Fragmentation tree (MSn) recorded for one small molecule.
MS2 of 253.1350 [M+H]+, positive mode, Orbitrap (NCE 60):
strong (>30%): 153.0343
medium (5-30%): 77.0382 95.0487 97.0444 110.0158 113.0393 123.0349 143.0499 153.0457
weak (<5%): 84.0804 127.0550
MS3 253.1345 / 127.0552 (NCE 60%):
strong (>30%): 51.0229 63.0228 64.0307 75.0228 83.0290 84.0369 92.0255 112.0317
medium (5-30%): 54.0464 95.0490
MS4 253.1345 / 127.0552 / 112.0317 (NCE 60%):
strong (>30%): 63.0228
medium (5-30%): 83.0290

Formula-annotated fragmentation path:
C13H18FN2O2+, minus C6H10N2O gives C7H8FO+, minus CH3 gives C6H5FO+
Formula	C13H17FN2O2
Smiles	COc1ccc(C(=O)NCC2(CN)CC2)cc1F
